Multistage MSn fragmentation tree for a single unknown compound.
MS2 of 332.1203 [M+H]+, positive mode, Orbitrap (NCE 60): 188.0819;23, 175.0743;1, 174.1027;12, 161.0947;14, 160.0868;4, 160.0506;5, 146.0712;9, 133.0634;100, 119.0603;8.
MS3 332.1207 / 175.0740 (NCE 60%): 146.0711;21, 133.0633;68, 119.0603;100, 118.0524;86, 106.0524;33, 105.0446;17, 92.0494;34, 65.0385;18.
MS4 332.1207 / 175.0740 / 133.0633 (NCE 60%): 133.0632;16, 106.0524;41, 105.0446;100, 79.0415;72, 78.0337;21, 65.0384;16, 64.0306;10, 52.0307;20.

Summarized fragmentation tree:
C17H16F2N3O2+, minus C8H7F2O gives C9H9N3O+, minus C2H2O gives C7H7N3+
Q: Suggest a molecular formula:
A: C17H15F2N3O2
Q: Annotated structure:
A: CCn1c(NC(=O)COc2ccc(F)cc2F)nc2ccccc21
